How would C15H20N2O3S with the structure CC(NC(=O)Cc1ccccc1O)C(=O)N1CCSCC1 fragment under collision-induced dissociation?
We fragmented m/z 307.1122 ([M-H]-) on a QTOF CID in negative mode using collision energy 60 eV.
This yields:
96.045 12 (C5H6NO-); 97.041 14 (C4H5N2O-); 105.034 10 (C7H5O-); 107.050 59 (C7H7O-); 113.071 82 (C5H9N2O-); 131.038 10 (C8H5NO-); 133.029 100 (C8H5O2-); 133.065 9
